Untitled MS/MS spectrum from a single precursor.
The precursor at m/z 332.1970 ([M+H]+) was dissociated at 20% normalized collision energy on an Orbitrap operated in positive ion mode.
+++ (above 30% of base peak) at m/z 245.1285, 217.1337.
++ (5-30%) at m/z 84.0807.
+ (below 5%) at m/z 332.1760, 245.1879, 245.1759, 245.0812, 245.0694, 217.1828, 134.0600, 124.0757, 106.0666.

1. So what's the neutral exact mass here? 331.1896
2. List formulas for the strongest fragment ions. 245.1285 C14H17N2O2+, 217.1337 C13H17N2O+, 84.0807 C5H10N+
3. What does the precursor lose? C4H9NO (morpholine) to 245.1285
4. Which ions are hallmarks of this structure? 84.0807 = tetrahydropyridinium (piperidine type)
5. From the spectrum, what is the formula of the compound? C18H25N3O3
6. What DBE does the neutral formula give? 8
7. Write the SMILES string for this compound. CC(C(=O)N1CCCCC1C(=O)N1CCOCC1)c1cccnc1
